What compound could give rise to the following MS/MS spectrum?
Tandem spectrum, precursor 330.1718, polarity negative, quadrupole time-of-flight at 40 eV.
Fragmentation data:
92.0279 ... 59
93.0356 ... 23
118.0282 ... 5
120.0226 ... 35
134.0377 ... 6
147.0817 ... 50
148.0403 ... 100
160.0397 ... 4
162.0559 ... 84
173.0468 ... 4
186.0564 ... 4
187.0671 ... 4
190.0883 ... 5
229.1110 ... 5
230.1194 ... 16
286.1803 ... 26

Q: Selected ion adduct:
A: [M-H]-
Q: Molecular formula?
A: C19H25NO4
Q: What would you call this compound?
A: 2-{1-[4-(cyclopropylmethoxy)benzoyl]azepan-4-yl}acetic acid
Q: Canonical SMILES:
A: O=C(O)CC1CCCN(C(=O)c2ccc(OCC3CC3)cc2)CC1
